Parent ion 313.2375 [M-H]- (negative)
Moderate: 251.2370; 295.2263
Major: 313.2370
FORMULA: C18H34O4
CLASS: Lipids and lipid-like molecules > Fatty Acyls > Fatty acids and conjugates
NAME: Octadecanedioic acid
SMILES: O=C(O)CCCCCCCCCCCCCCCCC(=O)O
REPORTED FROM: Pinus radiata, Arabidopsis thaliana
INSTRUMENT: Orbitrap ID-X
COLLISION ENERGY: NCE 20
